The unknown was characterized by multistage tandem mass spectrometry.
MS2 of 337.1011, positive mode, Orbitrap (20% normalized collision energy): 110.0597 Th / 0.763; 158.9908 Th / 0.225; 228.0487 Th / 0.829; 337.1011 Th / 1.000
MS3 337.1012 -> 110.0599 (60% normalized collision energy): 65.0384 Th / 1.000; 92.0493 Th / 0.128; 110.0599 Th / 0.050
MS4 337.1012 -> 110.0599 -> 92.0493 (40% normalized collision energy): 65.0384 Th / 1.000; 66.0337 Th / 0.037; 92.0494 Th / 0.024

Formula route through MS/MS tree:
C16H18FN2O3S+ -(C10H10FNO2S)-> C6H8NO+ -(H2O)-> C6H6N+
Adduct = [M+H]+
Formula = C16H17FN2O3S
Smiles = Cc1cccc(OC2CCN(S(=O)(=O)c3ccc(F)cc3)C2)n1
